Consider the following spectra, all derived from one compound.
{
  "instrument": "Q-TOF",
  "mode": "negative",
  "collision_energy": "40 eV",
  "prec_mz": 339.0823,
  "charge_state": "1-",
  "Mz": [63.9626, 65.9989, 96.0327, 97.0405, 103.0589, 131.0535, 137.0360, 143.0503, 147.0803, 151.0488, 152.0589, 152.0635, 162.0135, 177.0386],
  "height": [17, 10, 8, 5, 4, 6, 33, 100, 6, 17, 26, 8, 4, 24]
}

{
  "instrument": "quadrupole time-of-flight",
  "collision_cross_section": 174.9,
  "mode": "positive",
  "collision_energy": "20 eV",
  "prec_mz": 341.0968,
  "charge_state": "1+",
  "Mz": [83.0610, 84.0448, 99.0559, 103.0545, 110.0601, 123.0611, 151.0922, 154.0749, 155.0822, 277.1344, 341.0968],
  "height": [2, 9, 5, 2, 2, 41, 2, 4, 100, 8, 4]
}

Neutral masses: 340.0896 from 339.0823 as [M-H]-; 340.0895 from 341.0968 as [M+H]+.
Formula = C15H17FN2O4S
Fragments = from the [M+H]+ precursor, 123.0611 C8H8F+; 99.0559 C4H7N2O+; 84.0448 C4H6NO+
Smiles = Cc1cc(NC(=O)C(C)S(=O)(=O)C(C)c2ccccc2F)on1
